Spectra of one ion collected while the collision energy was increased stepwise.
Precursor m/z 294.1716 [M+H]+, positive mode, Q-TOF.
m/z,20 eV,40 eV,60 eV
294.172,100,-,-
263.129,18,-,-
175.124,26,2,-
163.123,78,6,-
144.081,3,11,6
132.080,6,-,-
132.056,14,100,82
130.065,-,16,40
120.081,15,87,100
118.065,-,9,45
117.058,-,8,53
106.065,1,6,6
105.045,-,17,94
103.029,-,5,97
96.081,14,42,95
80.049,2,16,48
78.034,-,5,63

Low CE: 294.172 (C17H20N5+) most intense. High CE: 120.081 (C8H10N+) most intense.
{"formula": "C17H19N5", "smiles": "CN1CCC(CNc2ncccc2C#N)C1c1cccnc1"}
